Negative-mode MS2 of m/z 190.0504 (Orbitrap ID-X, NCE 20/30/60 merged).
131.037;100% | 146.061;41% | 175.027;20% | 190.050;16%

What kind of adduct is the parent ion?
[M-H]-
Neutral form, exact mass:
191.0582
Elemental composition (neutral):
C10H9NO3
Identify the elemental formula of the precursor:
C10H8NO3-
Exercise: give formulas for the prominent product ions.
175.027 C9H5NO3-; 146.061 C9H8NO-; 131.037 C8H5NO-
Structural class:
Organoheterocyclic compounds / Indoles and derivatives
Can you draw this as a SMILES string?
c1c(OC)ccc2[nH]cc(C(=O)O)c12
